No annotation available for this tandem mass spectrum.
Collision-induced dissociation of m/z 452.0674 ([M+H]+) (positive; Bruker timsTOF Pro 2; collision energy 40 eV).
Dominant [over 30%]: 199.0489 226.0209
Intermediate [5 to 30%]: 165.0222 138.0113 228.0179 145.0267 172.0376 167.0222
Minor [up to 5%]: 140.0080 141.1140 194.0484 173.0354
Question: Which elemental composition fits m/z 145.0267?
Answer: C7H4F3+
Question: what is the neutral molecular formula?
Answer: C18H13ClF3N7S
Question: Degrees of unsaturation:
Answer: 14
Question: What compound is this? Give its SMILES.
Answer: Cn1c(SCc2nnnn2-c2ccc(C(F)(F)F)cc2)nnc1-c1ccccc1Cl
